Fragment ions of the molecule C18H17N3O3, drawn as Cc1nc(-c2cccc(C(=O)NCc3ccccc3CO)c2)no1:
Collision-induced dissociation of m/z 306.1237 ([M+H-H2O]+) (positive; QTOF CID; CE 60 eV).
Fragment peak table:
strong (>30%): 90.0338 117.0449
medium (5-30%): 77.0387 187.0511 144.0323 118.0656 75.0224 104.0500
weak (<5%): 159.0558 63.0229 89.0392 131.0597 88.0309 116.0366
